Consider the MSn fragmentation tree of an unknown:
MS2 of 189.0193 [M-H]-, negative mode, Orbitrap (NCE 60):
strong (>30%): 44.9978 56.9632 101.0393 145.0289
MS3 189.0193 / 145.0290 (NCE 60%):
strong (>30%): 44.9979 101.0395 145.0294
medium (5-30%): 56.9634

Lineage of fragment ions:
C10H5O4-, minus CO2 gives C9H5O2-
1. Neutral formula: C10H6O4
2. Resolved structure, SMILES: c1cccc2oc(C(=O)O)cc(=O)c12
3. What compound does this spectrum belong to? chromocarb
